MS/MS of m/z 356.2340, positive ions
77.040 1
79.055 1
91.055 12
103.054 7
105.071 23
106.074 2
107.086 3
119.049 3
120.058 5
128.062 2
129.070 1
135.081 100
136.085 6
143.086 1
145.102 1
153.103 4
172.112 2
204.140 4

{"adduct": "[M+H]+", "formula": "C21H29N3O2", "precursor_ion": "C21H30N3O2+", "fragments": "135.081 C9H11O+, 105.071 C8H9+, 91.055 C7H7+", "diagnostic_ions": "91.055 = benzyl/tropylium", "smiles": "COCc1ccc(CN2CCC(Oc3ccnc(CN(C)C)c3)C2)cc1", "instrument": "Bruker timsTOF Pro 2", "collision_energy": "40 eV", "ccs": "181.9"}
